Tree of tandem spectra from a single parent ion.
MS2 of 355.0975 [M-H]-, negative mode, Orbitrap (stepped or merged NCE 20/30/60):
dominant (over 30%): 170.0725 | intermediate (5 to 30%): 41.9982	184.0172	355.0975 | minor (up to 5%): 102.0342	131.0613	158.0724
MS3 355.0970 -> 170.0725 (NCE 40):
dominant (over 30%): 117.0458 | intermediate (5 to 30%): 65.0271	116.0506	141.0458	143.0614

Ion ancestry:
C18H16ClN4O2- -(C8H8ClNO2)-> C10H8N3-
{"formula": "C18H17ClN4O2", "smiles": "COc1cc(Cl)cc(C(=O)NCCc2cnn(-c3ccccc3)n2)c1"}
